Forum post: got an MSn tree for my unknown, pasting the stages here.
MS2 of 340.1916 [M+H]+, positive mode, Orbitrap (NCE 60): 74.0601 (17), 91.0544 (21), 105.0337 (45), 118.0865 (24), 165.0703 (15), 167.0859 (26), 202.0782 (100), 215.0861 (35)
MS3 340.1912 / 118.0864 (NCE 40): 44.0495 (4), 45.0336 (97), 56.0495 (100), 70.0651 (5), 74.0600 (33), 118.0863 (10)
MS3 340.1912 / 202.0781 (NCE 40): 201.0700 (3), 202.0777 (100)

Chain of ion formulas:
C21H26NO3+, minus C16H14O gives C5H12NO2+
C21H26NO3+, minus C5H16NO3 gives C16H10+
formula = C21H25NO3
name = 5-[bis(2-hydroxyethyl)amino]-1,1-diphenylpent-3-yn-1-ol
smiles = OCCN(CC#CCC(O)(c1ccccc1)c1ccccc1)CCO
